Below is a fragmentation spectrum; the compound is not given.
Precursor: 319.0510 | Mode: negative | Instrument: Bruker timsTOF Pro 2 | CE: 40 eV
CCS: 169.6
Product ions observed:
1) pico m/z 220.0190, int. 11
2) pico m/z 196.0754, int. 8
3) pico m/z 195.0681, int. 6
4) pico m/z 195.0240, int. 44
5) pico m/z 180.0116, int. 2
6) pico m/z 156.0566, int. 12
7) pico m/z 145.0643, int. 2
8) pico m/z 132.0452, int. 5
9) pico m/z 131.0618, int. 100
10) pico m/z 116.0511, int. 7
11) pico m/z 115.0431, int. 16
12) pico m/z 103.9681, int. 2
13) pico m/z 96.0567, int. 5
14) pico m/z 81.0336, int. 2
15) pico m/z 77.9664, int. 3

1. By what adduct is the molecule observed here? [M-H]-
2. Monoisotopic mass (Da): 320.0579
3. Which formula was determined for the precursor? C13H11N4O4S-
4. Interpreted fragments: 195.0240 C8H7N2O2S-; 116.0511 C8H6N-; 115.0431 C8H5N-; 96.0567 C4H6N3-
5. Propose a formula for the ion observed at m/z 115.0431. C8H5N-
6. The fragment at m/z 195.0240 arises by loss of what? C5H4N2O2
7. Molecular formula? C13H12N4O4S
8. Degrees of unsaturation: 10
9. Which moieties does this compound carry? carboxylic acid, aniline nitrogen, nitrile, sulfonamide, benzene ring, pyrazole
10. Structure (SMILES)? Cc1cccc(S(=O)(=O)Nc2cc(C(=O)O)n(C)n2)c1C#N
